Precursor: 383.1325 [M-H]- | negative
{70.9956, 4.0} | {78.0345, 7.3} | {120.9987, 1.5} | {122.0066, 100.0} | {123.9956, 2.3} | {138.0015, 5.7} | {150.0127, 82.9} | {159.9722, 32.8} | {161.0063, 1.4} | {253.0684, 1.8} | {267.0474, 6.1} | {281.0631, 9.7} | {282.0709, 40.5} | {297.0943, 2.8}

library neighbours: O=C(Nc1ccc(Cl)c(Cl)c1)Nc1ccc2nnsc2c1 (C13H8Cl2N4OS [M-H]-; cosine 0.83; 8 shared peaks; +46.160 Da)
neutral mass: 384.1395
candidate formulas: C22H24O4S (+0.6 ppm), C10H24F4N6OS2 (+2.2 ppm), C10H24F3N4O6P (+3.2 ppm), C16H25N4O3PS (+3.3 ppm); 62 CHNOPSFCl formulas within 5 ppm
formula: C22H24O4S
instrument: Orbitrap ID-X
collision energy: NCE 60
